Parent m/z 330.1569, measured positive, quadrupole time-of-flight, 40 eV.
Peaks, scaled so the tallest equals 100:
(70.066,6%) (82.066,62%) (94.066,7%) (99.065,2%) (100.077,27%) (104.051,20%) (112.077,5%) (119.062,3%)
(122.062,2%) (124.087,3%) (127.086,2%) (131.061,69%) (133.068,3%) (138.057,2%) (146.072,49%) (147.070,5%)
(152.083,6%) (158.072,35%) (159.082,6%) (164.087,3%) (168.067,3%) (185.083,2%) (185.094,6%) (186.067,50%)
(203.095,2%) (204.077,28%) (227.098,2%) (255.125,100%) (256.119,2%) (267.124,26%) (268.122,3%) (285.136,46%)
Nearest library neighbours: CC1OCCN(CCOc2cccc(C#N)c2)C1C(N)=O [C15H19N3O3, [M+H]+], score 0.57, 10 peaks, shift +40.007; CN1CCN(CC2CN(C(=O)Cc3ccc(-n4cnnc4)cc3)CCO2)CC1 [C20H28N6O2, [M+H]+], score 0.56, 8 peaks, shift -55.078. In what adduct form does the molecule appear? [M+H]+. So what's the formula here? C16H19N5O3. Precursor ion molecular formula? C16H20N5O3+. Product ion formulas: 255.125 C14H15N4O+; 186.067 C10H8N3O+; 82.066 C5H8N+. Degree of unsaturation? 10. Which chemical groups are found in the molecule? amide, benzene ring. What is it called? 4-[2-(3-phenyl-1H-1,2,4-triazol-1-yl)acetamido]oxane-4-carboxamide. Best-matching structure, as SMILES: NC(=O)C1(NC(=O)Cn2cnc(-c3ccccc3)n2)CCOCC1.
